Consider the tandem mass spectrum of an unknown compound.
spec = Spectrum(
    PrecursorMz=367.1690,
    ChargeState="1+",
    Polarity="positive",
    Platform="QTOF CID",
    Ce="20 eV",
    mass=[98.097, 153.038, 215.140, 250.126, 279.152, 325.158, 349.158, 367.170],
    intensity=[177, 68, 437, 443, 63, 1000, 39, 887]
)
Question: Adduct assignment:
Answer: [M+H]+
Question: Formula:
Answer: C18H26N2O4S
Question: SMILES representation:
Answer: CC(=O)N(CC(=O)O)C1CCCN(C(=O)CCCc2cccs2)CC1
